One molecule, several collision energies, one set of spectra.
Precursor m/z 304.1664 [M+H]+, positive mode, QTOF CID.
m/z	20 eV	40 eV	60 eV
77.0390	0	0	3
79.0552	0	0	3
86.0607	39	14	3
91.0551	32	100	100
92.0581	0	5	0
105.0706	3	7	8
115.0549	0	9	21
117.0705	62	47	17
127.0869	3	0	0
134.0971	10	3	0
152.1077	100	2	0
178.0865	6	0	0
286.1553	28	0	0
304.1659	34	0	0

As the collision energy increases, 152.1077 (C9H14NO+) gives way to 91.0551 (C7H7+) as the dominant ion.
Fragments: 286.1553 C16H20N3O2+; 152.1077 C9H14NO+; 134.0971 C9H12N+; 117.0705 C9H9+; 115.0549 C9H7+; 91.0551 C7H7+; 86.0607 C4H8NO+
Formula: C16H21N3O3
Smiles: N(C(=O)Nc1c(C)noc1CC)C(CO)Cc1ccccc1
Name: 3-(5-ethyl-3-methyl-1,2-oxazol-4-yl)-1-[(2S)-1-hydroxy-3-phenylpropan-2-yl]urea
